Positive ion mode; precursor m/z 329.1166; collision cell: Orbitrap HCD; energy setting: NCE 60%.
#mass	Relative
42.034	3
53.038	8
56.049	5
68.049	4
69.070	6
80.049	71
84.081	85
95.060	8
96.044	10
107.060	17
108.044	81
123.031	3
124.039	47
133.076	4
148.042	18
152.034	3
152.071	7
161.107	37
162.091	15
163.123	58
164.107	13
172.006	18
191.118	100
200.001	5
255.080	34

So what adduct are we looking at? [M+H]+. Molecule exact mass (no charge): 328.1093. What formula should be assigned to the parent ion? C14H21N2O5S+. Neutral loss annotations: C3H6O2 (C3H6O2 (methyl acetate or propionic acid)) to 255.080. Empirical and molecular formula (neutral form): C14H20N2O5S. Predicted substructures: ester, sulfonamide, pyridine, piperidine. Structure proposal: CCOC(=O)Cn1cc(S(=O)(=O)N2CCCCC2)ccc1=O. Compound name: ETHYL 2-[2-OXO-5-(PIPERIDINE-1-SULFONYL)-1,2-DIHYDROPYRIDIN-1-YL]ACETATE.
